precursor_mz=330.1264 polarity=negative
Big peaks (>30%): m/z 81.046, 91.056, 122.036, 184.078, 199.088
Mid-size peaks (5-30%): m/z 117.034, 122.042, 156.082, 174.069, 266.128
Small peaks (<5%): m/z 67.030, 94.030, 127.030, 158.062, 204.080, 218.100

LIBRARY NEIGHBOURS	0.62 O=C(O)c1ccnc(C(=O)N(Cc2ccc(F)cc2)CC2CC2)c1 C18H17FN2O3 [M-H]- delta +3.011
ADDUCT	[M-H]-
NEUTRAL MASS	331.1332
FORMULA	C17H18FN3O3
FRAGMENTS	266.128 C16H16N3O-, 156.082 C11H10N-, 122.036 C5H4N3O-, 94.030 C5H4NO-, 91.056 C7H7-, 81.046 C4H5N2-, 67.030 C3H3N2-
RDBE	10
SMILES	Cn1ncc(C(=O)O)c1C(=O)N1CC(F)C(Cc2ccccc2)C1
INSTRUMENT	Bruker timsTOF Pro 2
COLLISION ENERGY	40 eV
CCS	176.3
